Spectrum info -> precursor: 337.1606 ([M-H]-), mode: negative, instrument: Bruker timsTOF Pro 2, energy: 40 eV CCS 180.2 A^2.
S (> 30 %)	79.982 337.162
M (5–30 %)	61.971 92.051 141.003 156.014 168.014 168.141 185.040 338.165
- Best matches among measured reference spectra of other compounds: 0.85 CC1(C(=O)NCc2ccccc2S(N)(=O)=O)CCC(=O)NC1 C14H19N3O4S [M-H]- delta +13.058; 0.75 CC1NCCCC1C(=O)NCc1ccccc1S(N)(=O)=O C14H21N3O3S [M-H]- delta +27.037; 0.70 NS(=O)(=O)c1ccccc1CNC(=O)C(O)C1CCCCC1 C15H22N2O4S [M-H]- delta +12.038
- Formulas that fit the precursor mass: C17H26N2O3S (+4.3 ppm), C14H30N2O3S2 (-5.6 ppm), C12H27ClN6OS (+6.9 ppm), C14H22N6O4 (-7.0 ppm); 41 CHNOPSFCl formulas within 10 ppm
- Elemental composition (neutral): C17H26N2O3S
- Which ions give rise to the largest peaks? 168.141 C10H18NO-, 168.014 C7H6NO2S-, 156.014 C6H6NO2S-, 141.003 C6H5O2S-, 92.051 C6H6N-, 79.982 H2NO2S-, 61.971 NOS-
- Proposed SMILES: CC1CCC(C)(C(=O)NCc2ccccc2S(N)(=O)=O)C1(C)C
